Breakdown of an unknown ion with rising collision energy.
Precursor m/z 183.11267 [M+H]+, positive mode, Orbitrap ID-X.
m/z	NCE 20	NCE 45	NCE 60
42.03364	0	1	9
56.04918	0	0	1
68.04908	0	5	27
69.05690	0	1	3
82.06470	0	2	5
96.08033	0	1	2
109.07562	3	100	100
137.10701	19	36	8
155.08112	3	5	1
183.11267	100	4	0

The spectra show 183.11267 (C9H15N2O2+) as the strongest signal at low energy, with 109.07562 (C6H9N2+) taking its place at high energy.
Formula: C9H14N2O2
Smiles: CCn1nc(C)c(CC(=O)O)c1C
Name: (1-ethyl-3,5-dimethyl-1H-pyrazol-4-yl)acetic acid
